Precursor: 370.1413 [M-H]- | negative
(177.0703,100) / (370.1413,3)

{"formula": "C14H24F3N3O3S", "precursor_ion": "C14H23F3N3O3S-", "smiles": "CCNS(=O)(=O)C1CCN(C(=O)NCC2(C(F)(F)F)CCCC2)C1", "name": "3-(ethylsulfamoyl)-N-{[1-(trifluoromethyl)cyclopentyl]methyl}pyrrolidine-1-carboxamide", "instrument": "Bruker timsTOF Pro 2", "collision_energy": "20 eV", "ccs": "187.0"}
